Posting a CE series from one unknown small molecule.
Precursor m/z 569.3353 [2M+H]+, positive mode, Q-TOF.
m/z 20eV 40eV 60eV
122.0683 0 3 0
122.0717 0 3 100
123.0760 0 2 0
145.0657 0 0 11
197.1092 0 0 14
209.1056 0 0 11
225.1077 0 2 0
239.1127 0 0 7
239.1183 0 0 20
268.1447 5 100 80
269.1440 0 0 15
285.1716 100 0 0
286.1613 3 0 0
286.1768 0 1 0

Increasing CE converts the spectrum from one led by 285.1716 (C16H21N4O+) to one led by 122.0717 (C6H8N3+).
Which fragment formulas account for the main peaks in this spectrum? 285.1716 C16H21N4O+; 268.1447 C16H18N3O+; 239.1183 C15H15N2O+; 197.1092 C13H13N2+; 145.0657 C10H9O+; 122.0717 C6H8N3+
What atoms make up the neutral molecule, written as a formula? C16H20N4O
Structural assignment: c1c(CN)cccc1CCC(=O)N1CCc2[nH]ncc2C1
Library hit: 3-[3-(aminomethyl)phenyl]-1-{1H,4H,5H,6H,7H-pyrazolo[4,3-c]pyridin-5-yl}propan-1-one
